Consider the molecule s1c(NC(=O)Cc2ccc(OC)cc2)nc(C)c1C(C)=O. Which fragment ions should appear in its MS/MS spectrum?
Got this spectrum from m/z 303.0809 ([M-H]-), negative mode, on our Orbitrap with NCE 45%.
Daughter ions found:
155.0276 999 C6H7N2OS-
113.0172 529 C4H5N2S-
114.0012 463
128.0168 201 C5H6NOS-
106.0417 105 C7H6O-
71.9907 70
112.0094 42 C4H4N2S-
154.0198 41 C6H6N2OS-
86.9903 20
